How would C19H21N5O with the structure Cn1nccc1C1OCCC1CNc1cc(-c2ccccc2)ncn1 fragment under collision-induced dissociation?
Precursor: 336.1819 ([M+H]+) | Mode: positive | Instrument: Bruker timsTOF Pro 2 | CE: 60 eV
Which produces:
big peaks (>30%): 128.0498 184.0873
mid-size peaks (5-30%): 91.0547 95.0608 103.0545 104.0498 115.0545 117.0577 123.0917 130.0658 140.0498 157.0760
